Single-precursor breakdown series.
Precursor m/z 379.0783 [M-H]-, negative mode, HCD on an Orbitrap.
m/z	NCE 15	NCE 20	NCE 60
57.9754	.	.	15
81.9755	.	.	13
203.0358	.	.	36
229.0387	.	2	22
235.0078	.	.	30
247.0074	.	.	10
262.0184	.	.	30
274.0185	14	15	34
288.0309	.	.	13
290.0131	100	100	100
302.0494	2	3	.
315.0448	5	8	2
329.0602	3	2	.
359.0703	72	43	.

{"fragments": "274.0185 C14H4N5S-; 262.0184 C13H4N5S-", "formula": "C18H13FN6OS", "class": "Thiophenes / Aminothiophenes", "smiles": "N#Cc1ccc(-c2c(-c3ncn[nH]3)sc(N3CCOCC3)c2C#N)c(F)c1"}
